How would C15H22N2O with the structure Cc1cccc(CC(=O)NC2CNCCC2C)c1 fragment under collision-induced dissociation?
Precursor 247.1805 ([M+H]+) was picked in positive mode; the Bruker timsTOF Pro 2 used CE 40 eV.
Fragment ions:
Intense:
98.097 [C6H12N+] / 105.070 [C8H9+]
Moderate:
77.039 [C6H5+] / 79.055 [C6H7+] / 103.055 [C8H7+] / 230.154 [C15H20NO+]
Faint:
69.070 [C5H9+] / 70.065 [C4H8N+] / 81.070 [C6H9+] / 96.082 [C6H10N+]
CCS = 159.3
